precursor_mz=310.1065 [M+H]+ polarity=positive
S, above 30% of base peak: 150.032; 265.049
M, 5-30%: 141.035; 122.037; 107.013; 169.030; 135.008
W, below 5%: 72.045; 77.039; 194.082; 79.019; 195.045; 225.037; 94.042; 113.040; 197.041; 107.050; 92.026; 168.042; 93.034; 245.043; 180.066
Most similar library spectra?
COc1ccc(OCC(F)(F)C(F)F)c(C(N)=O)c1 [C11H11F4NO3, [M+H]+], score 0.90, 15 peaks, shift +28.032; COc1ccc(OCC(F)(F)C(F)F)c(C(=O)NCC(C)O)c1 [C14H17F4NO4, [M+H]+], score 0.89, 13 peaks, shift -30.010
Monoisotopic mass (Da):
309.0988
Top-ranked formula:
C13H15F4NO3
Any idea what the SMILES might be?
COc1ccc(OCC(F)(F)C(F)F)c(C(=O)N(C)C)c1
MS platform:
Bruker timsTOF Pro 2
Energy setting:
40 eV
Collision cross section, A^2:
160.6
